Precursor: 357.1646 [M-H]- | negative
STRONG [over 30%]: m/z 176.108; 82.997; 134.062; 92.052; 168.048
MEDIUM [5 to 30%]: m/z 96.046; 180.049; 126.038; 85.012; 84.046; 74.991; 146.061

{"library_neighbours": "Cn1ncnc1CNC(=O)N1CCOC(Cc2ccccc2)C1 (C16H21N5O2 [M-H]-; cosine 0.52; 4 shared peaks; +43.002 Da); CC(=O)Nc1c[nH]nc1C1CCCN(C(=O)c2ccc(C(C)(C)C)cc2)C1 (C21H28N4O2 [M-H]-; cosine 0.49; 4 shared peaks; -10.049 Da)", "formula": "C20H26N2O2S", "smiles": "CC(NC(=O)CCNC(=O)c1ccc(C(C)(C)C)cc1)c1cccs1", "name": "3-[(4-tert-butylphenyl)formamido]-N-[1-(thiophen-2-yl)ethyl]propanamide", "instrument": "Bruker timsTOF Pro 2", "collision_energy": "40 eV", "ccs": "195.4"}
